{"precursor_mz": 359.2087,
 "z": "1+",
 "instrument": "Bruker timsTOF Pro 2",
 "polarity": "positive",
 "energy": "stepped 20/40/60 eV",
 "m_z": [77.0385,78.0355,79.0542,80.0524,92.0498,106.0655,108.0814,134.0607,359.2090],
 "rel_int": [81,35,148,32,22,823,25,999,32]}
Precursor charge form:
[M+H]+
Neutral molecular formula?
C19H26N4O3
Please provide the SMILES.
CC(C)c1noc(C(NC(=O)c2cccn2C2CC2)C2CCOCC2)n1
